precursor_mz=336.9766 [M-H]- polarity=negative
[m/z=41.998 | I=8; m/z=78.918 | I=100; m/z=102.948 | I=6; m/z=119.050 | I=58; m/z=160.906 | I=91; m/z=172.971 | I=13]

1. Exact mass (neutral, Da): 337.9837
2. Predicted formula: C12H11BrN4OS
3. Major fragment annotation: 78.918 Br-; 41.998 CNO-
4. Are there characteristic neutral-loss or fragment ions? 78.918 = bromide, 41.998 = cyanate
5. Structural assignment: O=C(NC1CN(c2cnccn2)C1)c1cc(Br)cs1
6. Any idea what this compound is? 4-bromo-N-[1-(pyrazin-2-yl)azetidin-3-yl]thiophene-2-carboxamide
7. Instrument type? Orbitrap ID-X
8. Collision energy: NCE 60%
